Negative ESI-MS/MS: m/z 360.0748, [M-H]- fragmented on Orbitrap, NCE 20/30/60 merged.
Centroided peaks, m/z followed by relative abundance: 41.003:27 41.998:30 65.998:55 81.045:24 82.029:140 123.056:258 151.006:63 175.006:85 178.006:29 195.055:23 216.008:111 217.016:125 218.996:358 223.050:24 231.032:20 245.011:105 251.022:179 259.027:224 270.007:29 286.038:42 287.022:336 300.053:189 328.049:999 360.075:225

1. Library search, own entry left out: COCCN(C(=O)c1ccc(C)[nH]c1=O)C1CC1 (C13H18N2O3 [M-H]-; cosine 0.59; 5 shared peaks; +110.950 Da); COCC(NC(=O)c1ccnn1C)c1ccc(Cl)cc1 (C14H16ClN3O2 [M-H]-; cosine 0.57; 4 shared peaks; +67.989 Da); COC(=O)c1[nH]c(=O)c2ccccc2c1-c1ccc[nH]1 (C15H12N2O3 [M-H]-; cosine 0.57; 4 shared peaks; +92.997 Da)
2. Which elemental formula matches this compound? C17H16ClN3O4
3. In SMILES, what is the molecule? COC(=O)c1c(NCc2c(C)noc2C)c2cccc(Cl)c2[nH]c1=O
